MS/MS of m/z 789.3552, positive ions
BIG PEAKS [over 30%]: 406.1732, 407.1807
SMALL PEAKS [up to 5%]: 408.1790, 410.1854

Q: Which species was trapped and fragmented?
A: [2M+Na]+
Q: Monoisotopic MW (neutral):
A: 383.1845
Q: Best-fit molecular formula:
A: C21H25N3O4
Q: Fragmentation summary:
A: 406.1732 C21H25N3NaO4+
Q: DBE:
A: 11
Q: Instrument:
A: Bruker timsTOF Pro 2
Q: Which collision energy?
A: 20 eV
Q: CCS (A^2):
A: 283.2
